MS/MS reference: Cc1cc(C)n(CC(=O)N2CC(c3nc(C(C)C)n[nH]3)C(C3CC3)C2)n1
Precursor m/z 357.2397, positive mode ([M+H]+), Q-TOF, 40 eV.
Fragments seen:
strong (>30%): 109.076 [C6H9N2+] 137.072 [C7H9N2O+] 192.150 [C11H18N3+] 221.177 [C12H21N4+]
medium (5-30%): 112.087 [C5H10N3+] 122.097 [C8H12N+] 150.103 [C8H12N3+] 233.177 [C13H21N4+] 261.171 [C14H21N4O+]
weak (<5%): 178.134 [C10H16N3+] 190.135 [C11H16N3+] 204.151 [C12H18N3+]
CCS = 193.6
